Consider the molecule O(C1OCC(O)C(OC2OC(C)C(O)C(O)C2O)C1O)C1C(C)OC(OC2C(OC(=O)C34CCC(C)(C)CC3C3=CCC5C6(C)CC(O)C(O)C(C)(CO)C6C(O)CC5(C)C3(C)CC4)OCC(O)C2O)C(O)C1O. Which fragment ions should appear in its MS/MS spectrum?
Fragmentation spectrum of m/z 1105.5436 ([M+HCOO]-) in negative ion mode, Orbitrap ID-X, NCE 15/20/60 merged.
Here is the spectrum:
59.0133 12 C2H3O2-
71.0134 54 C3H3O2-
73.0290 38 C3H5O2-
85.0290 100 C4H5O2-
87.0083 21 C3H3O3-
87.0447 9 C4H7O2-
89.0239 11 C3H5O3-
97.0290 8 C5H5O2-
99.0083 19
99.0447 7 C5H7O2-
101.0240 22 C4H5O3-
113.0240 53 C5H5O3-
115.0395 26 C5H7O3-
131.0345 24 C5H7O4-
143.0344 19 C6H7O4-
503.3361 82 C30H47O6-
